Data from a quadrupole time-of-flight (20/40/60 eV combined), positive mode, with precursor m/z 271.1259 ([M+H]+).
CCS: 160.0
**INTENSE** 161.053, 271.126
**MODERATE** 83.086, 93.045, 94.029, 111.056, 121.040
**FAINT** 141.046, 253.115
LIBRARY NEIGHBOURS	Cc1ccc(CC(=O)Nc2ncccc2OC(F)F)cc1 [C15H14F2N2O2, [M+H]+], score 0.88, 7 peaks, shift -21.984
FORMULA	C13H16F2N2O2
PRECURSOR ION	C13H17F2N2O2+
SMILES	C(F)(F)Oc1cccnc1NC(=O)C1CCCCC1
NAME	N-[3-(difluoromethoxy)pyridin-2-yl]cyclohexanecarboxamide
